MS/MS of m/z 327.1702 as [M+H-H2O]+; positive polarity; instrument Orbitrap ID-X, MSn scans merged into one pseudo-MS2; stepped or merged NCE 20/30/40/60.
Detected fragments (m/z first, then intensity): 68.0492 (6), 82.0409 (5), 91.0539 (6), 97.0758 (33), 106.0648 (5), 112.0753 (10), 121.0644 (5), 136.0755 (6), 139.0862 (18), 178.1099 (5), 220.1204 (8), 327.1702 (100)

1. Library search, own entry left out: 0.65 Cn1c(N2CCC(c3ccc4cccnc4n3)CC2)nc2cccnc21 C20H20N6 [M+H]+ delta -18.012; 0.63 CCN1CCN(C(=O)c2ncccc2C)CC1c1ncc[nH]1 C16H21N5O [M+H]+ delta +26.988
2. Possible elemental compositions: C17H26F2N2OS (+0.3 ppm), C19H24N2O4 (-0.3 ppm), C9H26Cl2N10 (+4.6 ppm), C19H27ClF2O (+4.8 ppm); 26 CHNOPSFCl formulas within 5 ppm
3. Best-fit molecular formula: C19H24N2O4
4. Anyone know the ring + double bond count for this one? 9
5. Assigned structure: c1coc(C(O)CN2CCN(C(=O)COc3ccccc3C)CC2)c1
